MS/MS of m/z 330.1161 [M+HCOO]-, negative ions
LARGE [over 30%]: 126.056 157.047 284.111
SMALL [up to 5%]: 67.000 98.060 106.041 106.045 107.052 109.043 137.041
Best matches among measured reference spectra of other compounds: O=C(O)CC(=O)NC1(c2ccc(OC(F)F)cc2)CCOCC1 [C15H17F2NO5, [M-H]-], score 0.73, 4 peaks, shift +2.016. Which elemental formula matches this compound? C14H17F2NO3. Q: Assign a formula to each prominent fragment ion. 284.111 C14H16F2NO3-, 157.047 C8H7F2O-, 126.056 C6H8NO2-. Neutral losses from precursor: CH2O2 (formic acid from the adduct) to 284.111. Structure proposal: O=C(Cc1ccc(OC(F)F)cc1)NCC1(O)CCC1. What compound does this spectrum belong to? 2-[4-(difluoromethoxy)phenyl]-N-[(1-hydroxycyclobutyl)methyl]acetamide. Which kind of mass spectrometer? Bruker timsTOF Pro 2. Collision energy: stepped 20/40/60 eV. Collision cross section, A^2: 174.7.
